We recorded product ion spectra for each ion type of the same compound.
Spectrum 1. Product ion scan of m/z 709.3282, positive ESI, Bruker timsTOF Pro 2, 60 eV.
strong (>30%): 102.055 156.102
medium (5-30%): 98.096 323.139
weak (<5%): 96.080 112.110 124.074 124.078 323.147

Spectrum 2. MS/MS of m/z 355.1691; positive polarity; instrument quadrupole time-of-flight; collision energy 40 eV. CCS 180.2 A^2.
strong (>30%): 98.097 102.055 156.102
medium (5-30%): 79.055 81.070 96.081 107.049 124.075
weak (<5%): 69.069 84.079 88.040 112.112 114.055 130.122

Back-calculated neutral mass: 354.1605 from 709.3282 as [2M+H]+; 354.1618 from 355.1691 as [M+H]+.
FORMULA	C17H26N2O4S
FRAGMENTS	from the [2M+H]+ precursor, 156.102 C8H14NO2+, 124.074 C7H10NO+, 112.110 C7H14N+, 98.096 C6H12N+, 96.080 C6H10N+
SMILES	CCS(=O)(=O)c1ccc(CNC(=O)N2CCCC(OC)CC2)cc1
NAME	N-{[4-(ethanesulfonyl)phenyl]methyl}-4-methoxyazepane-1-carboxamide
